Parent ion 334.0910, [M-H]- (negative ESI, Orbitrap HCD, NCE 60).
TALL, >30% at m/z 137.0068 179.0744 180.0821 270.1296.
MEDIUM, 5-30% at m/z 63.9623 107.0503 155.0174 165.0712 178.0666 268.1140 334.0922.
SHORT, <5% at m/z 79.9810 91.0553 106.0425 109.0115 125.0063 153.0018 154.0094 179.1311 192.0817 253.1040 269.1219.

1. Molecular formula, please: C20H17NO2S
2. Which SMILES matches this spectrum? Cc1ccccc1S(=O)(=O)Nc1ccc2c(c1)Cc1ccccc1-2
3. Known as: N-(9H-fluoren-2-yl)-2-methylbenzenesulfonamide
